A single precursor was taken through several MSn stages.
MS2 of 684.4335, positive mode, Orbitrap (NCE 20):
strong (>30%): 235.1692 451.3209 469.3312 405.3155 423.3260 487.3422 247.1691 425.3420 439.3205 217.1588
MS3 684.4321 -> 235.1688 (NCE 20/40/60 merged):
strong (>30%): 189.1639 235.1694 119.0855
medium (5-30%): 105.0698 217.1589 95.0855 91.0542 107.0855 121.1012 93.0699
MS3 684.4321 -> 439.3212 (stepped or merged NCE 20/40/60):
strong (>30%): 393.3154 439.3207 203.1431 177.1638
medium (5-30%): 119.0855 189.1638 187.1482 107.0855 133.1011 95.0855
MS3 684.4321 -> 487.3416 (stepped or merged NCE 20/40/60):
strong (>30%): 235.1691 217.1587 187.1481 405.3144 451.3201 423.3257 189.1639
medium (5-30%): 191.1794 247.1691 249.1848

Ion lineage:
C36H62NO11+ -(C21H39NO9)-> C15H23O2+
C36H62NO11+ -(C7H19NO8)-> C29H43O3+
C36H62NO11+ -(C6H15NO6)-> C30H47O5+
Ion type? [M+NH4]+
Formula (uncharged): C36H58O11
What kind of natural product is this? Terpenoids; Triterpenoids
What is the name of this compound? 3-(Hexopyranosyloxy)-2,6,23-trihydroxyolean-12-en-28-oic acid
Which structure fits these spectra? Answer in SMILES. CC1(C)CCC2(C(=O)O)CCC3(C)C(=CCC4C5(C)CC(O)C(OC6OC(CO)C(O)C(O)C6O)C(C)(CO)C5C(O)CC43C)C2C1
Literature-reported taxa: Planchonella obovata, Madhuca longifolia
